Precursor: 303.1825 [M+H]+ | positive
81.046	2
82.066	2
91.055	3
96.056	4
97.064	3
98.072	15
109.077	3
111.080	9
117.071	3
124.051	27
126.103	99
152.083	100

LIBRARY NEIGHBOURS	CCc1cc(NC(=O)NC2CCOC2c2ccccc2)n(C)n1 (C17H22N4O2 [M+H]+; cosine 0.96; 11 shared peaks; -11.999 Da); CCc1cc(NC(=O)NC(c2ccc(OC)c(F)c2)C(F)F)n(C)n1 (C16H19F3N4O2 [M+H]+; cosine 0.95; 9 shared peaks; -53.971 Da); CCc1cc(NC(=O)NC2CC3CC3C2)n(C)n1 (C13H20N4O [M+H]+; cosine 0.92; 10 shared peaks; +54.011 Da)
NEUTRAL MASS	302.1743
CANDIDATE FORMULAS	C9H22N10S (+0.9 ppm), C16H22N4O2 (+3.1 ppm), C11H20F2N8 (-8.9 ppm); 17 CHNOPSFCl formulas within 10 ppm
FORMULA	C16H22N4O2
PRECURSOR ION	C16H23N4O2+
FRAGMENTS	152.083 C7H10N3O+, 126.103 C6H12N3+, 124.051 C5H6N3O+, 98.072 C4H8N3+, 96.056 C4H6N3+
NAME	3-(3-ethyl-1-methyl-1H-pyrazol-5-yl)-1-[(2S)-1-hydroxy-3-phenylpropan-2-yl]urea
SMILES	CCc1cc(NC(=O)NC(CO)Cc2ccccc2)n(C)n1
INSTRUMENT	Bruker timsTOF Pro 2
COLLISION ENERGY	40 eV
CCS	176.2
